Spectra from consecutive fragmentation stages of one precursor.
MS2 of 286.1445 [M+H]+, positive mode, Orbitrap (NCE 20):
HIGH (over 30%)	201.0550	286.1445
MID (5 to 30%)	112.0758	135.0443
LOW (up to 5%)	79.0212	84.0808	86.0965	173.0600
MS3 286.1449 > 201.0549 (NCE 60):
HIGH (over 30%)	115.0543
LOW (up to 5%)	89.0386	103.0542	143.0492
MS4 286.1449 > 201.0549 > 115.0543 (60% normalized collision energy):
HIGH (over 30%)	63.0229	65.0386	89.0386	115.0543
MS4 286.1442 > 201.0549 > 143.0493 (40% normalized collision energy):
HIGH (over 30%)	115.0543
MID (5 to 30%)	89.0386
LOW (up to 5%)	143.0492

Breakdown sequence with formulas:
C17H20NO3+ -(C5H11N)-> C12H9O3+ -(C3H2O3)-> C9H7+
C17H20NO3+ -(C5H11N)-> C12H9O3+ -(C2H2O2)-> C10H7O+
Q: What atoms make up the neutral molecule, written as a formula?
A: C17H19NO3
Q: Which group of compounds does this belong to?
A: Alkaloids and derivatives
Q: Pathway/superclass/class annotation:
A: Alkaloids; Lysine alkaloids
Q: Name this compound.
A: piperine
Q: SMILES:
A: O=C(C=CC=Cc1ccc2c(c1)OCO2)N1CCCCC1
